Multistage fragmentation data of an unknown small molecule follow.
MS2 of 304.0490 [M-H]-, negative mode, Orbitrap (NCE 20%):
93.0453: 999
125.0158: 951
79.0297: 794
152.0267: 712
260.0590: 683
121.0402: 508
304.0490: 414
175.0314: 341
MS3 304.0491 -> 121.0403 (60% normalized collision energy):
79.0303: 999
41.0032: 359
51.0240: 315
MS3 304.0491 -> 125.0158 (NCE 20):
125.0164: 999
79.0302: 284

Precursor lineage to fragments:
C14H11ClN3O3- -(C8H6ClNO2)-> C6H5N2O-
C14H11ClN3O3- -(C7H5N3O3)-> C7H6Cl-
Formula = C14H12ClN3O3
Smiles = O=C(O)CN(Cc1ccc(Cl)cc1)C(=O)c1ccnnc1
